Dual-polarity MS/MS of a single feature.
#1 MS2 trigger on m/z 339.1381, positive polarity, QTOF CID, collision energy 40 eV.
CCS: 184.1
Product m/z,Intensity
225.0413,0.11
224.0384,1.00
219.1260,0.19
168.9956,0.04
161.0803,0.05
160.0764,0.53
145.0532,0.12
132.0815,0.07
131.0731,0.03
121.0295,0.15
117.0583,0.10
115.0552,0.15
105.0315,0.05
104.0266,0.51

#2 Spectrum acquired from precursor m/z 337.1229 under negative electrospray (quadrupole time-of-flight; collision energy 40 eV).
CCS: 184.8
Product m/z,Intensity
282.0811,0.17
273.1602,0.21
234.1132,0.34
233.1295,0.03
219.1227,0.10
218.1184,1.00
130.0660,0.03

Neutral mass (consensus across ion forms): 338.1308 from 339.1381 as [M+H]+, 338.1302 from 337.1229 as [M-H]-
formula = C16H22N2O4S
fragments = from the [M-H]- precursor, 282.0811 C13H16NO4S-, 218.1184 C13H16NO2-
smiles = CC1CN(C(=O)c2ccc(S(=O)(=O)NC3CC3)cc2)CCCO1
